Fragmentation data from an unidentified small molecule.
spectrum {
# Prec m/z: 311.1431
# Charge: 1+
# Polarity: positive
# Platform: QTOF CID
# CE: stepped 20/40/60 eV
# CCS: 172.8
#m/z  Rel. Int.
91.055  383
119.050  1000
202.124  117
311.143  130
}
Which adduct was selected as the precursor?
[M+H]+
What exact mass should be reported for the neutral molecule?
310.1351
Precursor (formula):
C15H23N2O3S+
Annotate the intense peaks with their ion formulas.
202.124 C13H16NO+; 119.050 C8H7O+; 91.055 C7H7+
Identify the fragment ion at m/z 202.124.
C13H16NO+
Seeing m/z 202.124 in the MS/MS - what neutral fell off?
C2H7NO2S
Write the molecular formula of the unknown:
C15H22N2O3S
What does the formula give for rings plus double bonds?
6
Substructure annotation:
amide, sulfonamide, benzene ring, piperidine
Compound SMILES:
Cc1ccc(C(=O)N2CCC(N(C)S(C)(=O)=O)CC2)cc1
